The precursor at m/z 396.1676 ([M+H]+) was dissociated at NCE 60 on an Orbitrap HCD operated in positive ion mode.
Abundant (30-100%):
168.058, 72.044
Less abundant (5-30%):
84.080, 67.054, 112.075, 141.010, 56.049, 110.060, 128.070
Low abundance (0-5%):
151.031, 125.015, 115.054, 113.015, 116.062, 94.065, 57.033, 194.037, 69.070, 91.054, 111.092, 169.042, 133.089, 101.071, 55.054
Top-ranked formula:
C19H26ClN3O4
Proposed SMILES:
CCC(NC(=O)C1CCN(C(=O)N(C)C)CC1)(C(=O)O)c1ccc(Cl)cc1
